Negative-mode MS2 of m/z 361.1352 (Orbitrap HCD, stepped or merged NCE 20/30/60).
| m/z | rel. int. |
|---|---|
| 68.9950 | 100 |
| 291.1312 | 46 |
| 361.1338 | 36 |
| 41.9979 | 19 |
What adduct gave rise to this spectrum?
[M-H]-
Best-fit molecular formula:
C14H20F6N2O2
To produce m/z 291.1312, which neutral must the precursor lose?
C3H2O2
Suggested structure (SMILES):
CC1(C)CC(NC(=O)C(F)(F)F)CC(C)(CNC(=O)C(F)(F)F)C1
